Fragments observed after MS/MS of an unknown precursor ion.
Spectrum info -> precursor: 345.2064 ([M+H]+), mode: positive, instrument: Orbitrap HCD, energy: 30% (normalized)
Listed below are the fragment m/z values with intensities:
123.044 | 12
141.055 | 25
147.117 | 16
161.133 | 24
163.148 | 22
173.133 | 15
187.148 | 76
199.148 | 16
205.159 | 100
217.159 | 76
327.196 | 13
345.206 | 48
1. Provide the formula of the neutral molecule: C21H28O4
2. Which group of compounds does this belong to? Organoheterocyclic compounds > Naphthopyrans
3. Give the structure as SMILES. CC1CC(=O)C2=C(O1)OC1(C)CCC3C(C)(C)C=CC(=O)C3(C)C1C2
